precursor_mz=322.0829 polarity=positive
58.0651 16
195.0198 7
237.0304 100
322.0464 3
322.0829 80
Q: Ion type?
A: [M+H]+
Q: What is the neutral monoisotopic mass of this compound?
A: 321.0759
Q: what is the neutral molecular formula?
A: C12H14F3N3O2S
Q: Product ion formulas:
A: 237.0304 C8H8F3N2OS+, 195.0198 C6H6F3N2S+, 58.0651 C3H8N+
Q: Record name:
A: N-cyclopropyl-4-[4-(trifluoromethyl)-1,3-thiazol-2-yl]morpholine-2-carboxamide
Q: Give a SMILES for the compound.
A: FC(F)(F)c1csc(N2CCOC(C(=O)NC3CC3)C2)n1
Q: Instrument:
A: Orbitrap ID-X
Q: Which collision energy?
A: NCE 20
